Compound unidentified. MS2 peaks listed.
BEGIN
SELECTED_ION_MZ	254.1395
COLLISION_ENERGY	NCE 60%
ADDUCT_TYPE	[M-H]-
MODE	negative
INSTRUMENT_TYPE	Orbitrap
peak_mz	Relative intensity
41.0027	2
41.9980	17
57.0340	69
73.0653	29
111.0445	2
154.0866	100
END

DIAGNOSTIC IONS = 41.9980 = cyanate
FORMULA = C13H21NO4
RDBE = 4
SMILES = CC(C)(C)OC(=O)N1CC2CCCC2(C(=O)O)C1
